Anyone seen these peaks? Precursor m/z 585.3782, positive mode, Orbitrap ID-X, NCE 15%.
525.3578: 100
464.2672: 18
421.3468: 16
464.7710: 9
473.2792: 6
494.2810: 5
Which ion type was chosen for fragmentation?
[M+H-2H2O]+
What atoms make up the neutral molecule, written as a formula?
C35H56O9
To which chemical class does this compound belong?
Triterpenoids
Structure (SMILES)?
C1C(OC(C)=O)C2C(C)(CCC2(O)C(C)(O)CCC(O)C(=C)C)C2(C)CCC3C(C)(C)C(OC(=O)CC(=O)O)CCC3(C)C12
Literature-reported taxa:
Betula pendula
